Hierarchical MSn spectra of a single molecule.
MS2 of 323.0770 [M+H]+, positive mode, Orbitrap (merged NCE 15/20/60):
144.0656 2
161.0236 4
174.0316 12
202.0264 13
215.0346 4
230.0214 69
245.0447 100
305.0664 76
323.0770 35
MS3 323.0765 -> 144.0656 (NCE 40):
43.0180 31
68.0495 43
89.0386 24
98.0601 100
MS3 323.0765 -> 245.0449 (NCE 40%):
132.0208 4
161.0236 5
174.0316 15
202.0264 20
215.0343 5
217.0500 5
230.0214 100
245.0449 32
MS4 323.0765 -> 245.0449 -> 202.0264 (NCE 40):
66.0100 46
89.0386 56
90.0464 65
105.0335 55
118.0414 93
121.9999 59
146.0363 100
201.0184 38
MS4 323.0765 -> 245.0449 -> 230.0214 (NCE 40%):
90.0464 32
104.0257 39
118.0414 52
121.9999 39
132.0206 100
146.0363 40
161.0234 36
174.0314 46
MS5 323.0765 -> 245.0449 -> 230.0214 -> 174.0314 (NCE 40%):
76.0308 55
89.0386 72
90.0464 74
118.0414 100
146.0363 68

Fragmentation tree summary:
C15H15O8+ -(C2H6O3)-> C13H9O5+ -(C2H3O)-> C11H6O4+
C15H15O8+ -(C2H6O3)-> C13H9O5+ -(CH3)-> C12H6O5+ -(C2O2)-> C10H6O3+
{"formula": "C15H14O8", "smiles": "COC(=O)c1c(O)c(O)cc2oc3c(c(=O)c12)COC(C)(O)C3"}
